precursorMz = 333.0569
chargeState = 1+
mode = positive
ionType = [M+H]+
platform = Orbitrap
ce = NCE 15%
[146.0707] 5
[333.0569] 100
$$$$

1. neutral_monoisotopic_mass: 332.0499
2. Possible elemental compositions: C11H18ClFO6S (-0.1 ppm), C15H13ClN4OS (-0.7 ppm), C17H14Cl2N2O (+3.9 ppm), C16H14ClN2O2P (+4.5 ppm); 51 CHNOPSFCl formulas within 5 ppm
3. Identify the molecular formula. C15H13ClN4OS
4. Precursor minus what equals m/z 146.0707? C7H6ClNOS
5. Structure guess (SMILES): O=C(NCCn1ccc(-c2ccncc2)n1)c1ccc(Cl)s1
